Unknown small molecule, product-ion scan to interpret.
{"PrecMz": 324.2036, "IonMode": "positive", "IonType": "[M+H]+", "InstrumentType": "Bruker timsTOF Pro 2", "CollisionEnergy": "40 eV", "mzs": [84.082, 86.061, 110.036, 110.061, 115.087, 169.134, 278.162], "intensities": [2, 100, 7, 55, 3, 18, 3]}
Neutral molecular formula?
C15H25N5O3
Predicted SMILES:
CCOC(=O)c1ncn(C2CCN(C(=O)N(C)CC)CC2)c1N
Identity:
ethyl 5-amino-1-{1-[ethyl(methyl)carbamoyl]piperidin-4-yl}-1H-imidazole-4-carboxylate
